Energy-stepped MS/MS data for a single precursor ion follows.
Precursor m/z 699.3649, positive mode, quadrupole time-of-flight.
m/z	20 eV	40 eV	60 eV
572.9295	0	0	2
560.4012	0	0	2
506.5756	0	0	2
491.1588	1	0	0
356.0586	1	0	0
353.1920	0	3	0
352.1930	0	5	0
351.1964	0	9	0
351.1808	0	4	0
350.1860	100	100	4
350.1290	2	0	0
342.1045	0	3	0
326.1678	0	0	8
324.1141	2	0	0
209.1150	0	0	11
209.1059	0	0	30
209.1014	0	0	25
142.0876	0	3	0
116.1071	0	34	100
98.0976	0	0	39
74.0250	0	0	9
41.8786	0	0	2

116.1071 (C6H14NO+) becomes the base peak at high energy, while 350.1860 (C21H24N3O2+) holds that role at low energy.
- What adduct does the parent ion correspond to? [2M+H]+
- What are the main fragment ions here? 350.1860 C21H24N3O2+; 209.1059 C14H13N2+; 116.1071 C6H14NO+; 98.0976 C6H12N+
- Candidate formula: C21H23N3O2
- Connectivity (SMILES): CC1CCC(O)CN1C(=O)Nc1c(-c2ccccc2)[nH]c2ccccc12
